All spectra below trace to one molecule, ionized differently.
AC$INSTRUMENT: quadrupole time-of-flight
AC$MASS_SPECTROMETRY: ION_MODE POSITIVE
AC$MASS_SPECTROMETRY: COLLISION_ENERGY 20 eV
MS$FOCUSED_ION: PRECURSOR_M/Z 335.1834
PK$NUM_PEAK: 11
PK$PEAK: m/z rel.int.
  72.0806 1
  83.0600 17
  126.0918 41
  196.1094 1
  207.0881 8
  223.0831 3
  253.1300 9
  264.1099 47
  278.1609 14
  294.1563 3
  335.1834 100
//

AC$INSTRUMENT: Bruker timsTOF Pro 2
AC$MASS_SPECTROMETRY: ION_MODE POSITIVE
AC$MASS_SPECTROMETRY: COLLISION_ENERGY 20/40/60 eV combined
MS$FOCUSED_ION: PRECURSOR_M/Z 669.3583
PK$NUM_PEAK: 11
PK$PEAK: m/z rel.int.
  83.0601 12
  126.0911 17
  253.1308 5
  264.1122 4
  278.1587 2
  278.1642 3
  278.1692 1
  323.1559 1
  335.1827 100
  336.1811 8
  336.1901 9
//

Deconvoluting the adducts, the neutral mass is 334.1761 from 335.1834 as [M+H]+, 334.1755 from 669.3583 as [2M+H]+.
Formula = C15H22N6O3
Fragments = from the [2M+H]+ precursor, 335.1827 C15H23N6O3+, 253.1308 C11H17N4O3+, 126.0911 C7H12NO+, 83.0601 C4H7N2+
Smiles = CCN1CCOC(CNC(=O)c2nonc2C)C1c1cncn1C
